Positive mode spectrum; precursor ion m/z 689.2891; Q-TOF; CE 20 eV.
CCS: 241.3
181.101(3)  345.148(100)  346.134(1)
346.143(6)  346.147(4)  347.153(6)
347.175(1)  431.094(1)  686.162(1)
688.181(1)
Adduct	[2M+H]+
Neutral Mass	344.1397
Formula	C16H17FN6O2
